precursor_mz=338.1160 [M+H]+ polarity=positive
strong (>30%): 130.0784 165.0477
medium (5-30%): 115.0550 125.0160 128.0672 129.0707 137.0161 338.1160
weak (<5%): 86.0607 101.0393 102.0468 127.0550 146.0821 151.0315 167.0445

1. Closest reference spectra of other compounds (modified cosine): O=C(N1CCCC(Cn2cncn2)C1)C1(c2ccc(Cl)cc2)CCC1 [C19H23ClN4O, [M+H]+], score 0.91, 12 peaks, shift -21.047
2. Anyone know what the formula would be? C17H20ClNO4
3. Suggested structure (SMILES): O=C(O)CC1CN(C(=O)C2(c3cccc(Cl)c3)CCC2)CCO1
4. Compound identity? 2-{4-[1-(3-chlorophenyl)cyclobutanecarbonyl]morpholin-2-yl}acetic acid
5. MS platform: Bruker timsTOF Pro 2
6. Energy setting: 20/40/60 eV combined
7. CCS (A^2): 172.6
